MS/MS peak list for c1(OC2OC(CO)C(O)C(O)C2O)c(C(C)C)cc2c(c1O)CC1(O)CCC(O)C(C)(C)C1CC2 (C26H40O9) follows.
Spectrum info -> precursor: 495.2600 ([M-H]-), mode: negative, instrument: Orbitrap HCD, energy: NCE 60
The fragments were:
m/z: 164.0840 | intensity: 0.034
m/z: 165.0919 | intensity: 0.020
m/z: 178.0997 | intensity: 0.060
m/z: 179.1075 | intensity: 1.000
m/z: 191.1074 | intensity: 0.052
m/z: 303.1941 | intensity: 0.025
m/z: 315.1945 | intensity: 0.204
m/z: 333.2047 | intensity: 0.736
